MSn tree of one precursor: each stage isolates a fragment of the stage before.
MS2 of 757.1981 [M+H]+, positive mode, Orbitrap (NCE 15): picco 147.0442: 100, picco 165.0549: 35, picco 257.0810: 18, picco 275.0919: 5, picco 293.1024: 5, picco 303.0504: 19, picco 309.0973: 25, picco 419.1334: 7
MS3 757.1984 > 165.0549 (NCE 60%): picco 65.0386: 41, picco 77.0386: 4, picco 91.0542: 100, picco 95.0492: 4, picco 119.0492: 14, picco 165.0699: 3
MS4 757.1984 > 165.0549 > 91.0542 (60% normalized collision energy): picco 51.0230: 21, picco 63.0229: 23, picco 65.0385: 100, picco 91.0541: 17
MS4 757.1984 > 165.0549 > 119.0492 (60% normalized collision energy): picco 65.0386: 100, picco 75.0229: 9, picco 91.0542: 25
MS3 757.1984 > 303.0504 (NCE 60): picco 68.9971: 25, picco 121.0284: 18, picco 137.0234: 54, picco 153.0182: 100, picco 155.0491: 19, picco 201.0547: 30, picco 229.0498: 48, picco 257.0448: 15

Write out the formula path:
C36H37O18+ -(C27H28O15)-> C9H9O3+ -(C2H2O3)-> C7H7+
C36H37O18+ -(C27H28O15)-> C9H9O3+ -(CH2O2)-> C8H7O+
C36H37O18+ -(C21H26O11)-> C15H11O7+
- What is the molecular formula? C36H36O18
- Proposed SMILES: CC1OC(OCC2OC(Oc3c(-c4ccc(O)c(O)c4)oc4cc(O)cc(O)c4c3=O)C(O)C(O)C2OC(=O)C=Cc2ccc(O)cc2)C(O)C(O)C1O
- Which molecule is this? Variabiloside E
